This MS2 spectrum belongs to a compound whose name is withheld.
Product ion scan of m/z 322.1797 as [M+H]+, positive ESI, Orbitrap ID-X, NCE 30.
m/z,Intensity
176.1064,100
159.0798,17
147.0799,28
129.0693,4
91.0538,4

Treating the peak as [M+H]+ leaves a neutral of 322.1797 - 1.0073 = 321.1724 Da.
Filtering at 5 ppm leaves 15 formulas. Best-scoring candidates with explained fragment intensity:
C16H24ClN5 +1.2 ppm, 71%
C21H23NO2 -1.4 ppm, 100%
C14H20FN7O +3.4 ppm, 100%
C15H29Cl2N3 -4.5 ppm, 65%
C18H24FNO3 -5.0 ppm, 100%
Candidate C21H23NO2 preferred (-1.4 ppm, RDBE 11); candidates such as C14H20FN7O achieve the same coverage only with more heteroatom kinds.
Identify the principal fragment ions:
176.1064 C11H14NO+, loss of C10H10O
159.0798 C11H11O+, loss of C10H13NO
147.0799 C10H11O+, loss of C11H13NO
129.0693 C10H9+, loss of C11H15NO2
91.0538 C7H7+, loss of C14H17NO2; benzyl/tropylium
Substructure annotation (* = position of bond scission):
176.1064 *CNC(=O)CCCc1ccccc1
159.0798 *CCCc1cc2ccccc2o1
147.0799 *C(=O)CCCc1ccccc1
91.0538 *Cc1ccccc1
Candidate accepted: O=C(CCCc1ccccc1)NCCCc1cc2ccccc2o1, C21H23NO2.
